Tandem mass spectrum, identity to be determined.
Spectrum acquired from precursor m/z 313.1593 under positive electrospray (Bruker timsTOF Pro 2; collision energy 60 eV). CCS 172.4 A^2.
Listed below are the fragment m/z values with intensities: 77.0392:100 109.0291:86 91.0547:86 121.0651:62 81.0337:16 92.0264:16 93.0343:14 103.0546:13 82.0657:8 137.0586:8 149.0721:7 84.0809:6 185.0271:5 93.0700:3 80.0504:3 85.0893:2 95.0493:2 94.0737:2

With [M+H]+ as the ion type, we get M = 313.1593 - 1.0073 = 312.1520.
36 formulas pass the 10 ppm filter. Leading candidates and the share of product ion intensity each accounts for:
C15H22ClFN4 +1.0 ppm, 98%
C13H18F2N6O +3.2 ppm, 100%
C15H24N2O3S +4.0 ppm, 100%
C12H20N6O4 -8.3 ppm, 99%
No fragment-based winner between C15H24N2O3S and C13H18F2N6O; C15H24N2O3S is assigned (+4.0 ppm, RDBE 5).
How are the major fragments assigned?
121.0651 C8H9O+, loss of C7H16N2O2S
93.0343 C6H5O+, loss of C9H20N2O2S
92.0264 C6H4O+, loss of C9H21N2O2S
91.0547 C7H7+, loss of C8H18N2O3S
77.0392 C6H5+, loss of C9H20N2O3S; phenyl
Spectrum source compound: O(CC)c1ccc(S(=O)(=O)N2CCCC(N(C)C)C2)cc1, C15H24N2O3S.
